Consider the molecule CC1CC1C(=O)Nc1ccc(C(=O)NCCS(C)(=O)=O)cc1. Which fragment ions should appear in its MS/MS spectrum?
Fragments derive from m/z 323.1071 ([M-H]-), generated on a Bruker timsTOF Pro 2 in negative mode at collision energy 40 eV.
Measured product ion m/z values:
# dominant, 30-100%
78.986 / 92.051 / 131.061 / 135.057 / 161.072 / 213.104 / 217.099 / 243.115
